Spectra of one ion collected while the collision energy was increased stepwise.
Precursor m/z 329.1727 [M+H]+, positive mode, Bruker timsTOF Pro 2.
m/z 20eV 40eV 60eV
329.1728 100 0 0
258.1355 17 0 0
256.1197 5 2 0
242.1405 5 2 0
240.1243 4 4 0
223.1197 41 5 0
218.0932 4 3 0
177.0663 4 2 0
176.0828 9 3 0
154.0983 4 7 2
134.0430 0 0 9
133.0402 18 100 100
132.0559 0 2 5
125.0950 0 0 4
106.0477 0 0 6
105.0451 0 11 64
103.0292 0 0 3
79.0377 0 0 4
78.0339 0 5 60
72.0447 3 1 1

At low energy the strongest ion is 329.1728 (C16H21N6O2+), but at high energy 133.0402 (C7H5N2O+) outgrows it.
Q: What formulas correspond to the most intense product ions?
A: 258.1355 C13H16N5O+, 223.1197 C10H15N4O2+, 133.0402 C7H5N2O+, 105.0451 C6H5N2+, 78.0339 C5H4N+
Q: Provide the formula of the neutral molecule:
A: C16H20N6O2
Q: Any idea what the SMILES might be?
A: CCCc1n[nH]c(C2CN(C(=O)c3cc(C#N)cn3C)CCO2)n1
